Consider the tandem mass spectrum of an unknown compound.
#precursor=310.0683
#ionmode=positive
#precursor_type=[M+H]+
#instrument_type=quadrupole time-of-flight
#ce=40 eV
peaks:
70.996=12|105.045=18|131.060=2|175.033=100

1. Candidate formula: C13H15N3O2S2
2. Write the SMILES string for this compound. c1cccc(-c2nc(CNC3CCS(=O)(=O)C3)cs2)n1
3. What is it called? 3-({[2-(pyridin-2-yl)-1,3-thiazol-4-yl]methyl}amino)-1lambda6-thiolane-1,1-dione
